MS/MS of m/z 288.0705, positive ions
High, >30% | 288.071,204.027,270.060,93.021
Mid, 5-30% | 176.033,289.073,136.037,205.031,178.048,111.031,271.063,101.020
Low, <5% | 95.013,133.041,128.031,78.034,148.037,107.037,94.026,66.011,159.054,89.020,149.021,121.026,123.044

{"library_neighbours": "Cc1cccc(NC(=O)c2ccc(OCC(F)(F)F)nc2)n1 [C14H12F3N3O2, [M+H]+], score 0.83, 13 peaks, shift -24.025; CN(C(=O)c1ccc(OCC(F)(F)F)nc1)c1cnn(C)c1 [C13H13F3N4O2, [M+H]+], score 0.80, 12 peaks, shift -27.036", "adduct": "[M+H]+", "candidate_formulas": "C10H8F3N5O2 (+0.7 ppm), C15H11ClFN3 (+2.3 ppm), C9H12F3NO6 (+5.4 ppm), C12H17NO3S2 (-6.1 ppm), C13H15F2NS2 (+6.4 ppm); 36 CHNOPSFCl formulas within 10 ppm", "formula": "C10H8F3N5O2", "neutral_losses": "H2O (water) to 270.060", "smiles": "O=C(Nc1nnc[nH]1)c1ccc(OCC(F)(F)F)nc1", "instrument": "Bruker timsTOF Pro 2", "collision_energy": "20/40/60 eV combined", "ccs": "167.1"}
